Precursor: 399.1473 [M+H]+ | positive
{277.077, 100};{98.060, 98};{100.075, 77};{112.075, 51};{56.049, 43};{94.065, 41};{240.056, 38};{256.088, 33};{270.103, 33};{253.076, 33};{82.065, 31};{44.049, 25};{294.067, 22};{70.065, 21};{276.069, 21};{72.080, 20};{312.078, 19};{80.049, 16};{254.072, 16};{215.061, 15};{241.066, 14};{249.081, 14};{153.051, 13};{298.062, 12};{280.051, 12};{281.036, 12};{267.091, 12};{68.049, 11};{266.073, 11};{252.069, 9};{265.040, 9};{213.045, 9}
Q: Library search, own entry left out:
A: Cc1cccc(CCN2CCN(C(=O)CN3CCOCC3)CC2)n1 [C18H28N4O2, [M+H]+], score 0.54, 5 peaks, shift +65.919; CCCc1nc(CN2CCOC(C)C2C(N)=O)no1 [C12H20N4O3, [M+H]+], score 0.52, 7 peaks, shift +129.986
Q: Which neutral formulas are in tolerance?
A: C13H25ClFN6O3P (+0.5 ppm), C10H26ClF2N6O4P (-2.4 ppm), C20H19FN4O4 (+2.5 ppm); 72 CHNOPSFCl formulas within 5 ppm
Q: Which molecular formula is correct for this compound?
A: C20H19FN4O4
Q: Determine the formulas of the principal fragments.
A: 277.077 C17H10FN2O+; 100.075 C5H10NO+; 98.060 C5H8NO+
Q: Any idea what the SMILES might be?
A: N#Cc1c(N2CC3NCCOC3C2)c(F)cc2c(=O)c(C(=O)O)cn(C3CC3)c12
Q: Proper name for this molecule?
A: Finafloxacin
Q: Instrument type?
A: Orbitrap ID-X
Q: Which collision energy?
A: NCE 45%
